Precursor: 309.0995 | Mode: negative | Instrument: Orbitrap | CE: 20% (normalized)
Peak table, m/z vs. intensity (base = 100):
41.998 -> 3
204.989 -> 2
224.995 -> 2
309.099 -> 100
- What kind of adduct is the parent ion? [M-H]-
- MONOISOTOPIC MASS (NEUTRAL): 310.1066
- Suggest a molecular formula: C16H14N4O3
- Peak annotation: 41.998 CNO-
- Notable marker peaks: 41.998 = cyanate
- Putative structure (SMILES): O=C1NC(=O)N2CCN(C(=O)c3ccnc4ccccc34)CC12
